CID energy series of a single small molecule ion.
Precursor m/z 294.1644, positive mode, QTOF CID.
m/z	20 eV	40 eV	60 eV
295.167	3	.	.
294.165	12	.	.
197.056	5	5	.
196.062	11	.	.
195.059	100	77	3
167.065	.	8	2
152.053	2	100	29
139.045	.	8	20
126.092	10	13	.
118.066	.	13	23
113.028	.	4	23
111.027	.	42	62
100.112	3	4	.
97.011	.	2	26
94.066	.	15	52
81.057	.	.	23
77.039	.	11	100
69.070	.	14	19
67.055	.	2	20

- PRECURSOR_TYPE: [M+H]+
- What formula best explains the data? C15H23N3OS
- Any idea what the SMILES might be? Cc1nc(C2CCCN2C(=O)N(C)C2CCCC2)cs1
